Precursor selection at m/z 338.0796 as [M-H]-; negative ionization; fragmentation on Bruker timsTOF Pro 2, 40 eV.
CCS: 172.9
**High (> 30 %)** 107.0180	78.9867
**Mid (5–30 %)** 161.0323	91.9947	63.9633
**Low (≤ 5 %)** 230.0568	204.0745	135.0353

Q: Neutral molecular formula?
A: C12H16F3N3O3S
Q: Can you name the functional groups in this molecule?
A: amide, aniline nitrogen, pyridine, trifluoromethyl
Q: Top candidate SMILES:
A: FC(F)(F)c1ccc(NCCNC(=O)C(C)S(C)(=O)=O)nc1
